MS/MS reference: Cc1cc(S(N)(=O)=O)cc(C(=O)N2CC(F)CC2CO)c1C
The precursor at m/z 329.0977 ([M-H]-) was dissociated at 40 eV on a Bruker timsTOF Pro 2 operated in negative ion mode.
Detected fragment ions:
peaks <- data.frame(mz = c(79.9811, 184.0437, 228.0343, 236.0748, 237.0337, 238.0412, 277.0651, 279.0809),
  I = c(0.61, 1.00, 0.17, 0.17, 0.26, 0.12, 0.12, 0.72),
  label = c("H2NO2S-", "C8H10NO2S-", NA, "C12H14NO2S-", "C10H9N2O3S-", "C10H10N2O3S-", "C13H13N2O3S-", "C13H15N2O3S-"))
